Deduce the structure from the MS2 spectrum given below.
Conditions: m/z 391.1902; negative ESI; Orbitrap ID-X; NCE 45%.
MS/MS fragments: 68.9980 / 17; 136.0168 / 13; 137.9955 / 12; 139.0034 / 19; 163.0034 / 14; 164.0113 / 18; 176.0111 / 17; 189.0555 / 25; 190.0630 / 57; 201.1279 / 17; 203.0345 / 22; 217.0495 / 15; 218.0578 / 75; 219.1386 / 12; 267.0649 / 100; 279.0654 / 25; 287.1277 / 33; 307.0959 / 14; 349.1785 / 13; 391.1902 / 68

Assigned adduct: [M-H]-. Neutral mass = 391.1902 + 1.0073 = 392.1975 Da.
Q: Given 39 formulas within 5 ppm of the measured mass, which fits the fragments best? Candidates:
C13H28F4N6OS -1.7 ppm, 90%
C15H26F2N6O4 -2.3 ppm, 88%
C23H30F2OS -2.7 ppm, 89%
C25H28O4 -3.3 ppm, 100%
C25H28O4 accounts for m/z 68.9980 as C3HO2-, something the runner-up C13H28F4N6OS cannot do.
Fragment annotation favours C25H28O4, with a -3.3 ppm error and RDBE of 12.
Given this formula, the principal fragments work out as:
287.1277 C17H19O4-, loss of C8H8
267.0649 C16H11O4-, loss of C9H16
218.0578 C12H10O4-, loss of C13H17
203.0345 C11H7O4-, loss of C14H20
201.1279 C14H17O-, loss of C11H10O3
190.0630 C11H10O3-, loss of C14H17O
189.0555 C11H9O3-, loss of C14H18O
176.0111 C9H4O4-, loss of C16H23
164.0113 C8H4O4-, loss of C17H23
Pieces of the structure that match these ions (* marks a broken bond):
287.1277 *Oc1c(CC=C(C)CCC=C(C)C)c(O)cc(O)c1C(*)=O
267.0649 *Cc1c(O)cc(O)c2c1OC(c1ccccc1)CC2=O
176.0111 *c1c(O)cc(O)c2c1OC(*)CC2=O
Predicted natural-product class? Shikimates and Phenylpropanoids; Flavonoids
Has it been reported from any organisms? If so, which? Helichrysum hyphocephalum, Boesenbergia rotunda
The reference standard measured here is 8-[(2E)-3,7-dimethylocta-2,6-dienyl]-5,7-dihydroxy-2-phenyl-2,3-dihydrochromen-4-one, C25H28O4, CC(C)=CCCC(C)=CCc1c(O)cc(O)c2c1OC(c1ccccc1)CC2=O.
